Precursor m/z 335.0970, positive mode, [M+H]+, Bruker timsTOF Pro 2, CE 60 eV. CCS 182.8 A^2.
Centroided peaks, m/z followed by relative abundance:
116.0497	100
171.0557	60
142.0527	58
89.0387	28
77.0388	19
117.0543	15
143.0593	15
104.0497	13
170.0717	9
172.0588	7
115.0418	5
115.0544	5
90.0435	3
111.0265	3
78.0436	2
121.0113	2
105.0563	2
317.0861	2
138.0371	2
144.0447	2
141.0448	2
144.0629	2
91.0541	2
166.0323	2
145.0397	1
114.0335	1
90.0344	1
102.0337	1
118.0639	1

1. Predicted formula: C18H14N4OS
2. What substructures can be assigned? amide, nitrile, benzene ring, thiophene, pyrazole
3. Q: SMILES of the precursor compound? N#Cc1c(NC(=O)c2ccn(-c3ccccc3)n2)sc2c1CCC2
4. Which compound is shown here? N-{3-cyano-4H,5H,6H-cyclopenta[b]thiophen-2-yl}-1-phenyl-1H-pyrazole-3-carboxamide
